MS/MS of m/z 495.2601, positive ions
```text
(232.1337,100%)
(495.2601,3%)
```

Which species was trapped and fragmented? [M+H]+. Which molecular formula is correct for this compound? C27H34N4O5. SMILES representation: COc1ccc(C(=O)C2CCN(CC(=O)N(Cc3nc4c(c(=O)[nH]3)COCC4)CC3CC3)CC2)cc1. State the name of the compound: NVP-TNKS656. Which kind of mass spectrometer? Orbitrap ID-X. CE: 30% (normalized).
